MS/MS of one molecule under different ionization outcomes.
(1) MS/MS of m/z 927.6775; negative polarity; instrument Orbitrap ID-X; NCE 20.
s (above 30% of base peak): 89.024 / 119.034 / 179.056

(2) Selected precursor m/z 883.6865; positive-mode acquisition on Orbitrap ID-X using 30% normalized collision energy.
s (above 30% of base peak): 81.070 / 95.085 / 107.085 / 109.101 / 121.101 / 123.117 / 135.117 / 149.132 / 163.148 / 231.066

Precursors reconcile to 882.6793 from 927.6775 as [M+HCOO]-, 882.6792 from 883.6865 as [M+H]+.
1. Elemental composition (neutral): C51H94O11
2. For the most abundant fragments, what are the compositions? from the [M+HCOO]- precursor, 179.056 C6H11O6-; 119.034 C4H7O4-; 89.024 C3H5O3-
3. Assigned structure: CC(C)=CCCC(C)(O)CCCC(C)(O)CCCC(C)(O)CCCC(C)(O)CCCC(C)(O)CCCC(C)=CCCC(C)=CCCC(C)=CCOC1OC(CO)C(O)C(O)C1O
